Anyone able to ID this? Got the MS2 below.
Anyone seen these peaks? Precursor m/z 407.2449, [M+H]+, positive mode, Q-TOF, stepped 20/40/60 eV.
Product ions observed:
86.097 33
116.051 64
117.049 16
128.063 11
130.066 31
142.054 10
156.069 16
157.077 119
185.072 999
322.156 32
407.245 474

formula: C24H30N4O2
smiles: Cc1ccn(-c2ccc(C(=O)N3CCC4(CC3)CC4C(=O)N3CCCCC3)cc2)n1
name: 6-[4-(3-methyl-1H-pyrazol-1-yl)benzoyl]-1-(piperidine-1-carbonyl)-6-azaspiro[2.5]octane
